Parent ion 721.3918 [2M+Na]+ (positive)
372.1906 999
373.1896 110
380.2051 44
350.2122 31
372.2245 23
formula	C18H27N3O4
precursor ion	C36H54N6NaO8+
instrument	Bruker timsTOF Pro 2
collision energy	60 eV
ccs	261.0
